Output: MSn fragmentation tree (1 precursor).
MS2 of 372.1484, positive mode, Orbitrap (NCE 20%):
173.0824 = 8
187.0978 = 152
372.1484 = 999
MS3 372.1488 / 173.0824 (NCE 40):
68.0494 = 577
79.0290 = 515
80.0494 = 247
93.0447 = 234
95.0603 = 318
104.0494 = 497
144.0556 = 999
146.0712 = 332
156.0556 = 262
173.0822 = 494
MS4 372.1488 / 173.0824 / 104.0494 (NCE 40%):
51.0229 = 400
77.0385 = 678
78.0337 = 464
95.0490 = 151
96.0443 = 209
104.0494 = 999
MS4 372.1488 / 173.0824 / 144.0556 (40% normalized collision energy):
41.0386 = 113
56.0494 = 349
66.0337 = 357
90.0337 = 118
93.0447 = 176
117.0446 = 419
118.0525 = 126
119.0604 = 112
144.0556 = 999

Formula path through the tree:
C18H22N5O2S+, minus C9H13NO2S gives C9H9N4+, minus CH3N gives C8H6N3+
Ion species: [M+H]+
What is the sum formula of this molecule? C18H21N5O2S
Annotated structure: Cc1ccc(C)c(S(=O)(=O)NCCNc2ccc(-n3cccc3)nn2)c1
